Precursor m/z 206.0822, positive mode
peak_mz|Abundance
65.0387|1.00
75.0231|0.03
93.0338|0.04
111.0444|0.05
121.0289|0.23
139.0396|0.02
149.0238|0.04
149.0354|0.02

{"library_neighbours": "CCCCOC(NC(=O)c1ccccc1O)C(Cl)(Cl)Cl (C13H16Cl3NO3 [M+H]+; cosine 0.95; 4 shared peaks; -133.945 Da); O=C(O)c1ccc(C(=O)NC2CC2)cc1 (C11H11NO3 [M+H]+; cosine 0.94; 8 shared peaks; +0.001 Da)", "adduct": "[M+H]+", "formula": "C11H11NO3", "fragments": "149.0238 C8H5O3+, 121.0289 C7H5O2+, 93.0338 C6H5O+, 75.0231 C6H3+", "name": "3-(cyclopropylcarbamoyl)benzoic acid", "smiles": "O=C(O)c1cccc(C(=O)NC2CC2)c1", "instrument": "Orbitrap ID-X", "collision_energy": "NCE 60%"}
